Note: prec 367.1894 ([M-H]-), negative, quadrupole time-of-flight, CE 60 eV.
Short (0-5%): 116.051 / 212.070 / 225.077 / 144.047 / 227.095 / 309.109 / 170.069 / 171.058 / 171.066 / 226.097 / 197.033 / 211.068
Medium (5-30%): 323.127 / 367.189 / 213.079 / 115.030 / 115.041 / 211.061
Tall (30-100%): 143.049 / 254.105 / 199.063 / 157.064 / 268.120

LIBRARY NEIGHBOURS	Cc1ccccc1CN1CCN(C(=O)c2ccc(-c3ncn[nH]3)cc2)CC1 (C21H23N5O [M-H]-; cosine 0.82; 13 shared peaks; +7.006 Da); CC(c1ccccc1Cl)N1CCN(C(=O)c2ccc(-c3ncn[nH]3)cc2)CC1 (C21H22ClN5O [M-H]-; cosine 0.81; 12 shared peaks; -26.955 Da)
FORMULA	C19H24N6O2
FRAGMENTS	323.127 C16H15N6O2-; 268.120 C14H14N5O-; 254.105 C13H12N5O-; 199.063 C10H7N4O-; 143.049 C10H7O-
GROUPS	amide; urea; benzene ring; piperazine
SMILES	N1(C(=O)c2ccc(-c3ncn[nH]3)cc2)CCN2C(=O)N(CC(C)C)CC2C1
NAME	2-(2-methylpropyl)-7-[4-(1H-1,2,4-triazol-5-yl)benzoyl]-octahydroimidazo[1,5-a]pyrazin-3-one
